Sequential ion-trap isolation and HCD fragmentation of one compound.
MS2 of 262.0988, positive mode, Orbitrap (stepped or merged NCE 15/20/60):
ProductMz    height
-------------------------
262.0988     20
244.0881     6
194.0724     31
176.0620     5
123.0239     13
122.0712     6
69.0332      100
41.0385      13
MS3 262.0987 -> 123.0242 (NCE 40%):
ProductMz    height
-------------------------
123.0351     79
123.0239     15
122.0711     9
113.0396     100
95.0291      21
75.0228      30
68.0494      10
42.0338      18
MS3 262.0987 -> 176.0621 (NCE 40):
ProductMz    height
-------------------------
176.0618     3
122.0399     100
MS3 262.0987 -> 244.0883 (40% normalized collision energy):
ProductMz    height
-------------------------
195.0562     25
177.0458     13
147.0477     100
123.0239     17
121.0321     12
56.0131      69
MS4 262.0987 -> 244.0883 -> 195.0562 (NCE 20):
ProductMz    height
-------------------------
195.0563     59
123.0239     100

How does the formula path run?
C13H13FN3O2+ -(C4H6O2)-> C9H7FN3+
C13H13FN3O2+ -(H2O)-> C13H11FN3O+ -(CH4FN)-> C12H7N2O+
What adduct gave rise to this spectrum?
[M+H]+
Q: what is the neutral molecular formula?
C13H12FN3O2
Proposed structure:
O=C(NCc1noc(-c2ccc(F)cc2)n1)C1CC1
